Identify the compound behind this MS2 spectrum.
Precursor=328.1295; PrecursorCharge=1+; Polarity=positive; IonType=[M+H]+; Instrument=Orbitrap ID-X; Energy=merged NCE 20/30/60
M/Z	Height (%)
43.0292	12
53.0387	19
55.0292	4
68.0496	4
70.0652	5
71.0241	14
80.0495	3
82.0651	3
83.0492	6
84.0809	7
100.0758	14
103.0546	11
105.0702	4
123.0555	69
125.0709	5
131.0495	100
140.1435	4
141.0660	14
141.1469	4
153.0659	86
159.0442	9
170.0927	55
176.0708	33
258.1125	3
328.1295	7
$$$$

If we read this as [M+H]+, the neutral should be 328.1295 - 1.0073 = 327.1222 Da.
23 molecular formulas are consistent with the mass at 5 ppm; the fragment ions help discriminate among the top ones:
C17H17N3O4 +1.0 ppm, 99%
C10H17N9O2S -1.1 ppm, 99%
C14H18FN3O5 -2.5 ppm, 99%
C12H18ClN7O2 +3.6 ppm, 99%
C11H18N7O3P +4.1 ppm, 99%
Tie-break: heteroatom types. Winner C17H17N3O4 (+1.0 ppm, RDBE 11); runner-up C10H17N9O2S needs more element kinds.
What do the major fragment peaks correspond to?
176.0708 C10H10NO2+, loss of C7H8N2O2
170.0927 C7H12N3O2+, loss of C10H6O2
153.0659 C7H9N2O2+, loss of C10H9NO2
141.0660 C6H9N2O2+, loss of C11H9NO2
131.0495 C9H7O+, loss of C8H11N3O3
123.0555 C6H7N2O+, loss of C11H11NO3
100.0758 C5H10NO+, loss of C12H8N2O3
71.0241 C2H3N2O+, loss of C15H15NO3
53.0387 C4H5+, loss of C13H13N3O4
Substructures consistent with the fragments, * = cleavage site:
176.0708 *NC(=O)Cc1coc2ccccc12
170.0927 *NC1(c2ncon2)CCOCC1
153.0659 *C1(c2ncon2)CCOCC1
131.0495 *Cc1coc2ccccc12
Hence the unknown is O=C(Cc1coc2ccccc12)NC1(c2ncon2)CCOCC1, corresponding to C17H17N3O4.
